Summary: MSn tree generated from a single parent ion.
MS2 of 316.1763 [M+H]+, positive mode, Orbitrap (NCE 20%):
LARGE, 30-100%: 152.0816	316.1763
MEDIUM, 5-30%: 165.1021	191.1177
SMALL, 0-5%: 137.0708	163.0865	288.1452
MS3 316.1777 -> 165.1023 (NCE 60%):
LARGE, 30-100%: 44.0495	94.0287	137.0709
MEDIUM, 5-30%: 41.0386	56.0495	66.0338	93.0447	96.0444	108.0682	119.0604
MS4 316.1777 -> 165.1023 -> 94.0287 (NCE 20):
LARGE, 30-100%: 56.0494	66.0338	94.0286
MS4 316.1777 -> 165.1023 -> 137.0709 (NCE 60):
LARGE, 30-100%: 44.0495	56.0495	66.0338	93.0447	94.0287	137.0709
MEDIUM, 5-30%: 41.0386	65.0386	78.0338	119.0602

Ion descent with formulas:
C16H22N5O2+ -(C7H9N3O)-> C9H13N2O+ -(C4H9N)-> C5H4NO+
C16H22N5O2+ -(C7H9N3O)-> C9H13N2O+ -(C2H4)-> C7H9N2O+
FORMULA	C16H21N5O2
SMILES	CCOc1cccc(N2CCN(c3nccc(OC)n3)CC2)n1
